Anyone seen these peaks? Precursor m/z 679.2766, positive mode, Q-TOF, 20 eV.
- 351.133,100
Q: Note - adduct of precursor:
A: [2M+Na]+
Q: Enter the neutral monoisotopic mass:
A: 328.1448
Q: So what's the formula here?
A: C16H17FN6O
Q: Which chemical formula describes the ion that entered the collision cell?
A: C32H34F2N12NaO2+
